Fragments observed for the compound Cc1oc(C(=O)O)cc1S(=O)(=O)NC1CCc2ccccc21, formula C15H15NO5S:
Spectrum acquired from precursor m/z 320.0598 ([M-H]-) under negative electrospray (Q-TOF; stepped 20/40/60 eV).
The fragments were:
INTENSE (> 30 %) at m/z 276.070 [C14H14NO3S-] / 196.044 [C9H10NO2S-].
MODERATE (5–30 %) at m/z 130.066 [C9H8N-] / 160.007 [C5H6NO3S-] / 194.028 [C9H8NO2S-] / 81.034 [C5H5O-].
CCS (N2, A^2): 191.1
